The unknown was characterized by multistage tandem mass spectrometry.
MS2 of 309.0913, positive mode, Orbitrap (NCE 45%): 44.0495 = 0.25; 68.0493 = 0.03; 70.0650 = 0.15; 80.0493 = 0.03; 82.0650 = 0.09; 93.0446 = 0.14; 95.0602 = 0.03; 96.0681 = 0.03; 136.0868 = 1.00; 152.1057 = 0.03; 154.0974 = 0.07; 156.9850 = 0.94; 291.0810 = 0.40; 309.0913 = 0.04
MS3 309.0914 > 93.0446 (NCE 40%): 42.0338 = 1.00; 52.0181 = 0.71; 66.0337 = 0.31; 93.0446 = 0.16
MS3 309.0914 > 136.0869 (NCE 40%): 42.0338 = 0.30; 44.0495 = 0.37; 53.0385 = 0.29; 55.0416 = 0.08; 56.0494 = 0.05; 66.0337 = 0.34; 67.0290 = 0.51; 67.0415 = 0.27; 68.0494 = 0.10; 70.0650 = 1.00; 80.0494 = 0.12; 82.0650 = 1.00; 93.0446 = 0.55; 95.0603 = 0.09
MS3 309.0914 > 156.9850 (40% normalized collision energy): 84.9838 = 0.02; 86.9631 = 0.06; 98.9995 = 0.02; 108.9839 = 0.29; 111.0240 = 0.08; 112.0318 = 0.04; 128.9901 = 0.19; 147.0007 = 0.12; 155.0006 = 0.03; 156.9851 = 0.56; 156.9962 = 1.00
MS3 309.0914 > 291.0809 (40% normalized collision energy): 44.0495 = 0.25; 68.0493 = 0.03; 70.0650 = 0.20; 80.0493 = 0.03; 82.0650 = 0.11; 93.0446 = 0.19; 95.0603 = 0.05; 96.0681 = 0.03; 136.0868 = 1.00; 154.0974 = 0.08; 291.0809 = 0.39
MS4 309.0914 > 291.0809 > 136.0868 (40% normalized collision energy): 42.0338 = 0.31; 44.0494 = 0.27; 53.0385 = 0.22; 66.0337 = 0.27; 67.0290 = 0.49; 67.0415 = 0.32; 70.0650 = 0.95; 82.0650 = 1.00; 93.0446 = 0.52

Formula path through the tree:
C14H15ClFN4O+ -(C9H10ClFN2O)-> C5H5N2+
C14H15ClFN4O+ -(C7H5ClFNO)-> C7H10N3+
C14H15ClFN4O+ -(C7H12N4)-> C7H3ClFO+
C14H15ClFN4O+ -(H2O)-> C14H13ClFN4+ -(C7H3ClFN)-> C7H10N3+
1. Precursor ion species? [M+H]+
2. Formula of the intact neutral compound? C14H14ClFN4O
3. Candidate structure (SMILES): CN(C)c1ccnc(CNC(=O)c2c(F)cccc2Cl)n1
